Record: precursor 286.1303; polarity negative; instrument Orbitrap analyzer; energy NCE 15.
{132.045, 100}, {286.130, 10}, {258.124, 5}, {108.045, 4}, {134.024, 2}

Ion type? [M-H]-
Formula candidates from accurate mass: C11H21ClF3N3 (-0.1 ppm), C14H17N5O2 (-2.3 ppm), C11H23F2NO3S (+3.2 ppm); 9 CHNOPSFCl formulas within 5 ppm
Give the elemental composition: C14H17N5O2
What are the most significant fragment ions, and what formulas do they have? 258.124 C14H16N3O2-, 108.045 C6H6NO-
Identify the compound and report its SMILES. O=C(Nc1ccccc1O)c1cn(C2CCNCC2)nn1
